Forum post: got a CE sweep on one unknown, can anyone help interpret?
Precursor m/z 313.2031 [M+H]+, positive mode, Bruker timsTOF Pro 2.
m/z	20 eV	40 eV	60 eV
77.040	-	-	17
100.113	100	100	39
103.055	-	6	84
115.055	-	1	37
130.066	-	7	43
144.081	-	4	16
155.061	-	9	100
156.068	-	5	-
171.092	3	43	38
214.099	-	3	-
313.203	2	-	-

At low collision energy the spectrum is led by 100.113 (C6H14N+); at high energy, 155.061 (C10H7N2+) takes over.
Question: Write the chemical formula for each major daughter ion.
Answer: 171.092 C11H11N2+; 155.061 C10H7N2+; 100.113 C6H14N+; 77.040 C6H5+
Question: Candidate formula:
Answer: C18H24N4O
Question: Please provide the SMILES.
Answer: CCCN(C(=O)NCc1cccc(-c2cnn(C)c2)c1)C1CC1
